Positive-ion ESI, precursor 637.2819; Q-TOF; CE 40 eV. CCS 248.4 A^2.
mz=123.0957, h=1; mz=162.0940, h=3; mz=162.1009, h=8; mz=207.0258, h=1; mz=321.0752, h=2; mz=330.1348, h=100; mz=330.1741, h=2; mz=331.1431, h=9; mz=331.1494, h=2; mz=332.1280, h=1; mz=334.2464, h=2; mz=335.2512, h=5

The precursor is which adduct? [2M+Na]+
From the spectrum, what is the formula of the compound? C14H21N5OS
Determine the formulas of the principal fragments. 162.1009 C7H13N3Na+
Rings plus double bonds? 7
Annotated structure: CCC(NC(=O)NC(C)c1cn(C)nc1C)c1nccs1
